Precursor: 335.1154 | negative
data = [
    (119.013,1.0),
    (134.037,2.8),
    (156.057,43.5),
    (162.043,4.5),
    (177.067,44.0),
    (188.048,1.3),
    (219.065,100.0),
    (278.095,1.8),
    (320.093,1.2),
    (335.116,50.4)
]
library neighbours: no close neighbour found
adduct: [M-H]-
formula: C18H16N4O3
fragments: 177.067 C9H9N2O2-; 162.043 C8H6N2O2-; 156.057 C9H6N3-
smiles: c1ccc(C#N)cc1CNc1nnc(-c2cccc(OC)c2OC)o1
instrument: Bruker timsTOF Pro 2
collision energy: 20 eV
ccs: 188.4
